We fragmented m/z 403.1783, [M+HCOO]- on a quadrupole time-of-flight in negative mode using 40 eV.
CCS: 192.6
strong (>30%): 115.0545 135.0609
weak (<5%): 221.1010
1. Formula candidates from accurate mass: C12H31N4O4PS (-0.7 ppm), C19H23FN4O2 (-1.1 ppm), C18H27FO6 (+2.6 ppm), C16H24F2N4O3 (-4.3 ppm); 57 CHNOPSFCl formulas within 10 ppm
2. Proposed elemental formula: C19H23FN4O2
3. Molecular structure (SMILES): Cn1cnnc1C1CC(O)C(CNC(=O)CC=Cc2ccccc2F)C1
